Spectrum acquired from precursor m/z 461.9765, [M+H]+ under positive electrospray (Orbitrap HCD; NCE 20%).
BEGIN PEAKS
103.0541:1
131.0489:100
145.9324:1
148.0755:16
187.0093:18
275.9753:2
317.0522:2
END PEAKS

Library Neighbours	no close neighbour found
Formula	C18H15Cl4N3OS
Groups	amide, aniline nitrogen, benzene ring, aryl chloride
Smiles	O=C(C=Cc1ccccc1)NC(NC(=S)Nc1ccc(Cl)cc1)C(Cl)(Cl)Cl
